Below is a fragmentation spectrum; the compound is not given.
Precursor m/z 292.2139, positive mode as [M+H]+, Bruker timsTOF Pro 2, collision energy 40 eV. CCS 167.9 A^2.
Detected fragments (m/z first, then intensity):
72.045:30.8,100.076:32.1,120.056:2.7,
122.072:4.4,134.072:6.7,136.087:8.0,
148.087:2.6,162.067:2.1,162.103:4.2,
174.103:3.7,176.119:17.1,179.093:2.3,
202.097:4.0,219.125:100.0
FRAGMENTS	219.125 C11H15N4O+; 100.076 C5H10NO+; 72.045 C3H6NO+
FORMULA	C15H25N5O
RDBE	6
SMILES	CCN(CC)C(=O)N1CCCC(c2nncn2C2CC2)C1
